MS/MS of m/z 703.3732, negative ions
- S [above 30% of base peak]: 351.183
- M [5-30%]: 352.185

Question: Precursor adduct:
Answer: [2M-H]-
Question: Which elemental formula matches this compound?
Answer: C20H24N4O2
Question: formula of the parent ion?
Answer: C40H47N8O4-
Question: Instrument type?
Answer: Bruker timsTOF Pro 2
Question: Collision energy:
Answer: 20 eV
Question: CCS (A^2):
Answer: 256.0
